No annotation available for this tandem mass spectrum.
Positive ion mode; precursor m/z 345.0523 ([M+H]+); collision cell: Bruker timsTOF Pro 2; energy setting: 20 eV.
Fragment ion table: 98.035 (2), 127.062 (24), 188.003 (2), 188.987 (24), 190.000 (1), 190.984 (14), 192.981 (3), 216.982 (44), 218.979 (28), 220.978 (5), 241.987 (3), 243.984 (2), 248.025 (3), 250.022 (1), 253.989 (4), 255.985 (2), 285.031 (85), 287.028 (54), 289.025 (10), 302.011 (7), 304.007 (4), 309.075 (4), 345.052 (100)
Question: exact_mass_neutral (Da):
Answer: 344.0443
Question: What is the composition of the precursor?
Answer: C13H15Cl2N4O3+
Question: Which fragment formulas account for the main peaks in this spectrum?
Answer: 285.031 C11H11Cl2N4O+, 253.989 C10H6Cl2N3O+, 216.982 C9H7Cl2O2+, 188.987 C8H7Cl2O+, 127.062 C4H7N4O+
Question: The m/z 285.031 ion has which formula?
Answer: C11H11Cl2N4O+
Question: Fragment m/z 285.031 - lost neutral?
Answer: C2H4O2
Question: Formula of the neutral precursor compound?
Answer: C13H14Cl2N4O3
Question: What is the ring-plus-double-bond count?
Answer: 8
Question: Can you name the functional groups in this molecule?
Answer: ester; methoxy; tertiary amine; benzene ring; aryl chloride
Question: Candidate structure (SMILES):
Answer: COC(=O)C(c1ccc(Cl)c(Cl)c1)N(C)Cc1nc(=O)[nH][nH]1
Question: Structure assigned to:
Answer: methyl 2-(3,4-dichlorophenyl)-2-{methyl[(5-oxo-2,5-dihydro-1H-1,2,4-triazol-3-yl)methyl]amino}acetate
